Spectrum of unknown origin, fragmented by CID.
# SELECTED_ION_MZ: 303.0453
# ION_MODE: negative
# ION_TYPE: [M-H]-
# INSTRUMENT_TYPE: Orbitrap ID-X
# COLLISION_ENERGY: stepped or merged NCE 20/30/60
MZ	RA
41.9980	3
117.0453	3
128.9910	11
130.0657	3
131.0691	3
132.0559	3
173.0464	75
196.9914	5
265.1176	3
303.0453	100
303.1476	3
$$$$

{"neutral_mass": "304.0527", "precursor_ion": "C14H9ClFN4O-", "fragments": "173.0464 C8H5N4O-; 132.0559 C7H6N3-; 128.9910 C6H3ClF-", "diagnostic_ions": "41.9980 = cyanate", "formula": "C14H10ClFN4O", "rdbe": "11", "groups": "amide; benzene ring; pyridine; aryl fluoride; aryl chloride", "smiles": "Cc1ccn2c(NC(=O)c3cc(F)ccc3Cl)nnc2c1"}
